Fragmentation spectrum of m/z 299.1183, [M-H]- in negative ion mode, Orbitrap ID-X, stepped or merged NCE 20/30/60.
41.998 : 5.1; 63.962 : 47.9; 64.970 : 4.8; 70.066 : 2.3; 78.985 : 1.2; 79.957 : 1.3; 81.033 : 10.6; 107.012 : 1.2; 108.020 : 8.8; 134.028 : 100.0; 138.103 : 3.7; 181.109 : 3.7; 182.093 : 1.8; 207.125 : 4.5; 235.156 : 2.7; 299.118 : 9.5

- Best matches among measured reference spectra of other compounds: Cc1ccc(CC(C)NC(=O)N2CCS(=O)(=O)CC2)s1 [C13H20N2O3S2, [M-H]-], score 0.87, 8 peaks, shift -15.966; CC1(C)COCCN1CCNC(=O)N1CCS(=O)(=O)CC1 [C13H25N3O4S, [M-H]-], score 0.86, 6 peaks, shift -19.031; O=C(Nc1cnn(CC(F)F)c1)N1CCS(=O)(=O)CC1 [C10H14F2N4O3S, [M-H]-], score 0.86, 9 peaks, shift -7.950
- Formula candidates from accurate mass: C12H20N4O3S (-0.1 ppm), C20H16N2O (-2.3 ppm), C11H24O7S (+4.3 ppm); 18 CHNOPSFCl formulas within 5 ppm
- Candidate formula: C12H20N4O3S
- Fragment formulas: 134.028 C4H8NO2S-; 81.033 C3H3N3-; 63.962 O2S-
- DBE: 5
- Enter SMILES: CC(C)(C)n1cc(NC(=O)N2CCS(=O)(=O)CC2)cn1
